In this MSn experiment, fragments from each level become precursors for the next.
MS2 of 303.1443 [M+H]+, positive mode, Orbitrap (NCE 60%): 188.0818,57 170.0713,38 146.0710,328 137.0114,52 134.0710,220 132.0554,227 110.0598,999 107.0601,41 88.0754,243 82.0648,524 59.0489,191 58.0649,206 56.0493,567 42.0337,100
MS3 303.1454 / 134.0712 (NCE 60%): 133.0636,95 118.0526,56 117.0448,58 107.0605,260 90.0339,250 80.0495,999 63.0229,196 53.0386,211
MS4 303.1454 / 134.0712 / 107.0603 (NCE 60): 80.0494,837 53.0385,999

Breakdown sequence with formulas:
C15H19N4O3+, minus C8H11NO3 gives C7H8N3+, minus CHN gives C6H7N2+
What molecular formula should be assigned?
C15H18N4O3
Which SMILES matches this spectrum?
c1cc(NC(=O)C2CC(=O)N(CCOC)C2)cc2cn[nH]c12
